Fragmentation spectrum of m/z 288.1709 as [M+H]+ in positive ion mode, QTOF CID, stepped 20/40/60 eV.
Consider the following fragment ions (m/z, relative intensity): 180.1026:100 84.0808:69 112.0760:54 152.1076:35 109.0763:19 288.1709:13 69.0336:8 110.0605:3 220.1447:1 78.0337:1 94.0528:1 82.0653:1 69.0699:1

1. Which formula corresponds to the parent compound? C16H21N3O2
2. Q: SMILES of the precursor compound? CN(C(=O)C1CCCN(C(=O)C2CC2)C1)c1ccccn1
3. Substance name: 1-cyclopropanecarbonyl-N-methyl-N-(pyridin-2-yl)piperidine-3-carboxamide
